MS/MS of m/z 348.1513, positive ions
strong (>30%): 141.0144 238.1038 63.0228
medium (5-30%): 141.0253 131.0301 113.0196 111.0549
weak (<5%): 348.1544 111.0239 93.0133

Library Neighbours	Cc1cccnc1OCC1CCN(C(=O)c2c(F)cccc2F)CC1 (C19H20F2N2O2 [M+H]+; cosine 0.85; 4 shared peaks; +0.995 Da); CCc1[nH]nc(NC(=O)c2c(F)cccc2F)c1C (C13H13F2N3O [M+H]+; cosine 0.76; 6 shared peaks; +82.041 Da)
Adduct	[M+H]+
Candidate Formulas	C13H20ClF2N7 (+1.0 ppm), C18H19F2N3O2 (-1.5 ppm), C12H27ClFN3O3S (-1.6 ppm), C13H25N5O2S2 (-2.7 ppm), C11H19F2N9S (-3.4 ppm); 34 CHNOPSFCl formulas within 5 ppm
Formula	C18H19F2N3O2
Smiles	c1cc(F)cc(F)c1C(=O)N1CCC(COc2ccc(C)nn2)CC1
Instrument	Orbitrap ID-X, MSn scans merged into one pseudo-MS2
Collision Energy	stepped or merged NCE 15/20/40/60
